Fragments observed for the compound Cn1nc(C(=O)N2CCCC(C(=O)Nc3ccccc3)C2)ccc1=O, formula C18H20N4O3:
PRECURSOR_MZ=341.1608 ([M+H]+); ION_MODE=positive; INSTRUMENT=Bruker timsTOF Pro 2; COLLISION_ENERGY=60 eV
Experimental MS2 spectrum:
# intense, over 30%
95.0132	109.0401 [C5H5N2O+]	137.0353 [C6H5N2O2+]
# moderate, 5 to 30%
80.0129 [C4H2NO+]	94.0053	109.0290
# faint, up to 5%
77.0385 [C6H5+]	81.0451 [C4H5N2+]	82.0292 [C4H4NO+]	83.0241	84.0804 [C5H10N+]	92.0500 [C6H6N+]	94.0656 [C6H8N+]	187.1230 [C12H15N2+]
